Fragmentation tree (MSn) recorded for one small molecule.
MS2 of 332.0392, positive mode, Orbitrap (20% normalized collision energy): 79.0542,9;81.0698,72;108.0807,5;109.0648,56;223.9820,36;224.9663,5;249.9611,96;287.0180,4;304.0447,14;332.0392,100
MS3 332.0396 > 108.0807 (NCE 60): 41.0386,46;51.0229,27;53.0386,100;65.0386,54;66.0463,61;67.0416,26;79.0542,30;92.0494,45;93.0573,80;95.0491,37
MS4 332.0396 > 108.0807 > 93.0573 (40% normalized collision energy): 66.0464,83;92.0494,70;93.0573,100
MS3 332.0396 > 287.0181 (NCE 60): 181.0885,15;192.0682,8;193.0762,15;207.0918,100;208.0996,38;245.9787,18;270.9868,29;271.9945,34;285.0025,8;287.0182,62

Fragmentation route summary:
C15H15BrN3O+ -(C8H5BrN2O)-> C7H10N+ -(CH3)-> C6H7N+
C15H15BrN3O+ -(CH3NO)-> C14H12BrN2+
1. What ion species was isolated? [M+H]+
2. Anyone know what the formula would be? C15H14BrN3O
3. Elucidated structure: C=C1CC(C)(C(=O)Nc2ccc3cc(Br)cnc3n2)C1
